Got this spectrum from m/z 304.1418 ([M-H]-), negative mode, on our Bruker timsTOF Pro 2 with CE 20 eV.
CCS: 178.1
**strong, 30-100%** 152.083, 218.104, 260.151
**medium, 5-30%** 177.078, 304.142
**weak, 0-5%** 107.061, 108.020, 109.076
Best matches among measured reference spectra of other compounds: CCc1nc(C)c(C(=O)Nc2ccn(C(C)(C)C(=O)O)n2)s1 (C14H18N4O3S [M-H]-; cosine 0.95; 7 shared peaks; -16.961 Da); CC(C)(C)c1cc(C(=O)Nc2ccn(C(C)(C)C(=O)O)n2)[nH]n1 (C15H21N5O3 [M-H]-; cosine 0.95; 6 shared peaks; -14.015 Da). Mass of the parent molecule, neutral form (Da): 305.1488. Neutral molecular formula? C14H19N5O3. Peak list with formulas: 260.151 C13H18N5O-; 218.104 C10H12N5O-; 152.083 C7H10N3O-; 109.076 C6H9N2-; 107.061 C6H7N2-. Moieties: carboxylic acid, amide, pyrazole. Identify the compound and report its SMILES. CCCc1cc(C(=O)Nc2ccn(C(C)(C)C(=O)O)n2)[nH]n1. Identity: 2-methyl-2-[3-(3-propyl-1H-pyrazole-5-amido)-1H-pyrazol-1-yl]propanoic acid.
